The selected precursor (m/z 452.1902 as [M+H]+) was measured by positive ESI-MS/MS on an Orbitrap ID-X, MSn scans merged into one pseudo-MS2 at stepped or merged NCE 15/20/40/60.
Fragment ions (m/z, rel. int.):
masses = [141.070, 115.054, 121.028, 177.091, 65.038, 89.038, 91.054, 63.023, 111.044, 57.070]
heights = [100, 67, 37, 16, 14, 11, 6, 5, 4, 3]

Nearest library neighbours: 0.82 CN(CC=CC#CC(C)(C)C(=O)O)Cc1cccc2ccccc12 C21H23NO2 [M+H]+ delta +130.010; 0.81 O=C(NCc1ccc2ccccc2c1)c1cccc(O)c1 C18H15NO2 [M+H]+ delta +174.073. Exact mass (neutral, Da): 451.1817. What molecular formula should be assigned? C26H29NO4S. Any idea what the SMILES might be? CC(C)COc1ccc(C(=O)N(Cc2cccc3ccccc23)C2CCS(=O)(=O)C2)cc1.
